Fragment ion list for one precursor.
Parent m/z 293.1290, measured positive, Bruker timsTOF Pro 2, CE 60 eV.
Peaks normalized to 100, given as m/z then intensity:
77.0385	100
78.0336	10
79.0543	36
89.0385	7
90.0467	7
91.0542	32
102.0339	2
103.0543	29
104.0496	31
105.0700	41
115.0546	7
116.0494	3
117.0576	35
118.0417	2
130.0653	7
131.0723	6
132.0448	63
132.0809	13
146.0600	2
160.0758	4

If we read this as [M+H-CH3OH]+, the neutral should be 293.1290 + 31.0189 = 324.1479 Da.
Exam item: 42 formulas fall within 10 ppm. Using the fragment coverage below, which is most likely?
C19H20N2O3 +1.7 ppm, 99%
C16H21FN2O4 -1.8 ppm, 99%
C13H21N6O2P +4.9 ppm, 99%
Rather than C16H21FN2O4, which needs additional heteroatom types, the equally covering C19H20N2O3 is selected (+1.7 ppm, RDBE 11).
Fragment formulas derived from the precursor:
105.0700 C8H9+, loss of C10H8N2O2
103.0543 C8H7+, loss of C10H10N2O2
91.0542 C7H7+, loss of C11H10N2O2; benzyl/tropylium
79.0543 C6H7+, loss of C12H10N2O2
77.0385 C6H5+, loss of C12H12N2O2; phenyl
Give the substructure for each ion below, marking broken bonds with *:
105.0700 *c1cc(C)cc(C)c1
103.0543 *c1cc(C)cc(C)c1
79.0543 *c1ccccc1
77.0385 *c1ccccc1
With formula C19H20N2O3, the structure that explains the spectrum is COC(c1ccccc1)c1nnc(COc2cc(C)cc(C)c2)o1.
Heads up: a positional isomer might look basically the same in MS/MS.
